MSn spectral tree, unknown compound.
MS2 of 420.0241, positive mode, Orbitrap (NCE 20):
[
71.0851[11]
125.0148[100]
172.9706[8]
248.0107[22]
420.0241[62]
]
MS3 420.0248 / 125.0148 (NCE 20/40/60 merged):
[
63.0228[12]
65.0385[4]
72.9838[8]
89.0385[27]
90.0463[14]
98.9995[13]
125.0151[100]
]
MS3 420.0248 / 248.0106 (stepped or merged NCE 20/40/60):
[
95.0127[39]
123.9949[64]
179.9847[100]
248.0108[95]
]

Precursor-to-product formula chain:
C18H15ClN3O3S2+, minus C11H9N3O3S2 gives C7H6Cl+
Question: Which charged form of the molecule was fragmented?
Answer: [M+H]+
Question: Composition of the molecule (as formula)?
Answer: C18H14ClN3O3S2
Question: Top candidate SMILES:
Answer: O=C(Nc1nnc(SCc2ccccc2Cl)s1)C1COc2ccccc2O1
